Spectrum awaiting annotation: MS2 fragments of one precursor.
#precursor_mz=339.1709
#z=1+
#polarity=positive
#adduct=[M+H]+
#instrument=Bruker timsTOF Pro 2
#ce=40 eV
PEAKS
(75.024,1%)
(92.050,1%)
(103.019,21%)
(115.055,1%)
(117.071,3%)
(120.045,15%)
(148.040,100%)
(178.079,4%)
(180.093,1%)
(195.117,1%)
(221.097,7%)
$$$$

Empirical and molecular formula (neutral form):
C20H22N2O3
What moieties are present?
amide; benzene ring; morpholine
Write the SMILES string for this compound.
O1CC(C)N(C(=O)c2ccc(C(N)=O)cc2)CC1c1ccccc1C
Proposed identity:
4-[5-methyl-2-(2-methylphenyl)morpholine-4-carbonyl]benzamide
